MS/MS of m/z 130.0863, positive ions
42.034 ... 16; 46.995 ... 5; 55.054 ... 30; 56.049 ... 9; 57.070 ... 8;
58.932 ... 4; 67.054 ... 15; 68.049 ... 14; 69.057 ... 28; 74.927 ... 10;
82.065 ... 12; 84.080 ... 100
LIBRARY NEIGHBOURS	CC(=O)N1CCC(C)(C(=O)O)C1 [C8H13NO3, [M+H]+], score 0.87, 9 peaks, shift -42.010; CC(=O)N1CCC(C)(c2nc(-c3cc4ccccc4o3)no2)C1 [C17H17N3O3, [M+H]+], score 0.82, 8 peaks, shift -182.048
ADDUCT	[M+H]+
FORMULA	C6H11NO2
SMILES	CC1CCNC1C(=O)O
INSTRUMENT	Orbitrap ID-X
COLLISION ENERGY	NCE 60
